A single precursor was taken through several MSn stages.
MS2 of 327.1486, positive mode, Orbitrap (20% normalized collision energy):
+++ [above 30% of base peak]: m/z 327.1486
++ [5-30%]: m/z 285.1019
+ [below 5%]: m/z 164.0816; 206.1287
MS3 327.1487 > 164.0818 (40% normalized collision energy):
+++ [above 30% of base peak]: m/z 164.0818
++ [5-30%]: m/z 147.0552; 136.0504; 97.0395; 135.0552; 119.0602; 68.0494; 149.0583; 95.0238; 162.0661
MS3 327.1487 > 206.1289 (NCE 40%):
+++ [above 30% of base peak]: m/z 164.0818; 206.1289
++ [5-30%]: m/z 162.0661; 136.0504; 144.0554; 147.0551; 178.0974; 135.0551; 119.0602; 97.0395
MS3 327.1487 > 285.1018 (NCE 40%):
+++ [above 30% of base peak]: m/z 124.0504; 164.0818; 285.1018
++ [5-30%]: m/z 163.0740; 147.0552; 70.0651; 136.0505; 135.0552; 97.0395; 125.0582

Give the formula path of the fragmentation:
C14H23N4O3S+ -(C6H13NO2S)-> C8H10N3O+
C14H23N4O3S+ -(C3H7NO2S)-> C11H16N3O+
C14H23N4O3S+ -(C3H6)-> C11H17N4O3S+
1. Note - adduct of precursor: [M+H]+
2. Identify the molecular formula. C14H22N4O3S
3. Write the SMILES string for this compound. CCCOc1nccnc1N1CCC(NS(=O)(=O)C2CC2)C1
4. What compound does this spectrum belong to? N-[1-(3-PROPOXYPYRAZIN-2-YL)PYRROLIDIN-3-YL]CYCLOPROPANESULFONAMIDE
